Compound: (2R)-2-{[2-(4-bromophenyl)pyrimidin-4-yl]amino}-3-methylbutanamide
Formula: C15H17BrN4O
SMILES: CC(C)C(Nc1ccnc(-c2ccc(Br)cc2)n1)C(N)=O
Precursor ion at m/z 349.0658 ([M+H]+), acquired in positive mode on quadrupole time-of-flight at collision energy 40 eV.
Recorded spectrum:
69.0454   2 [C3H5N2+]; 106.0653   2; 181.9605   5; 249.0021   3; 249.9978   9 [C10H9BrN3+]; 262.0000   2 [C11H9BrN3+]; 263.0178   6; 277.0333   4; 304.0445   100 [C14H15BrN3+]
